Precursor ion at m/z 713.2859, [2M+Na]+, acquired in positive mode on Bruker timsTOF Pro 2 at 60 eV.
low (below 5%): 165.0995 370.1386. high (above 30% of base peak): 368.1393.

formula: C18H20FN3O3
smiles: Cc1cc(F)cc2c(=O)c(C(=O)NCCC(=O)N3CCCC3)c[nH]c12
